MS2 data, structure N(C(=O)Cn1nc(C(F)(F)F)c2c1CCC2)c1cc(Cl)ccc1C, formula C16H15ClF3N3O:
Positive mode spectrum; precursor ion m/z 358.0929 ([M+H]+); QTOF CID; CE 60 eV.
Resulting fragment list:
strong (>30%): 115.0359 119.0634 128.0311 129.0393 141.0263 [C6H3F2N2+] 142.0471 148.0373 149.0457 154.0412 161.0326 [C6H4F3N2+] 189.0640 [C8H8F3N2+]
medium (5-30%): 91.0547 [C7H7+] 92.0519 95.0296 122.0406 169.0576 [C8H7F2N2+]
CCS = 179.6
